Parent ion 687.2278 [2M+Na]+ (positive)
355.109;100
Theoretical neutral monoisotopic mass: 332.1195. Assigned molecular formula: C17H20N2O3S. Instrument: Bruker timsTOF Pro 2. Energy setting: 40 eV. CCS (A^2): 251.6.
